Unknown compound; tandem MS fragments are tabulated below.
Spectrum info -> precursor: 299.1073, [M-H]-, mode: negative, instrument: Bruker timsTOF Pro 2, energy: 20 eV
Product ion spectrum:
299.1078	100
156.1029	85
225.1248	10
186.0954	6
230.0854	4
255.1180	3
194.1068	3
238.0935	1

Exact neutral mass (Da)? 300.1144. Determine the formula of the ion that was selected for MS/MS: C13H19N2O4S-. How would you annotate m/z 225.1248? C11H17N2O3-. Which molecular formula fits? C13H20N2O4S. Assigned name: 3-{1-[2-(4-oxo-1,3-thiazolidin-3-yl)acetyl]piperidin-2-yl}propanoic acid. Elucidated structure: O=C(O)CCC1CCCCN1C(=O)CN1CSCC1=O.
